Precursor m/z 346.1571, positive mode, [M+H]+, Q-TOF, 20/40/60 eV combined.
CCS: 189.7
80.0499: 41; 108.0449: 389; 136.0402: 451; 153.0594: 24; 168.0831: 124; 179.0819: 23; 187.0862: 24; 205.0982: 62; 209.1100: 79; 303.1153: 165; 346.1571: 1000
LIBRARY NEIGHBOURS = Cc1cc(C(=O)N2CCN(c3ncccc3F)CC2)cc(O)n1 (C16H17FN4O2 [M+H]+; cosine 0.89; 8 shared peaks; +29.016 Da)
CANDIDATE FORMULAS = C16H25FNO4P (-2.0 ppm), C18H20FN3O3 (+2.8 ppm), C10H24FN5O5S (+4.7 ppm), C13H29ClFN3S2 (+6.6 ppm); 59 CHNOPSFCl formulas within 10 ppm
FORMULA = C18H20FN3O3
GROUPS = amide; methoxy; aniline nitrogen; benzene ring; pyridine; piperazine; aryl fluoride
SMILES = COc1cc(N2CCN(C(=O)c3cc(C)nc(O)c3)CC2)ccc1F
NAME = 4-[4-(4-fluoro-3-methoxyphenyl)piperazine-1-carbonyl]-6-methylpyridin-2-ol
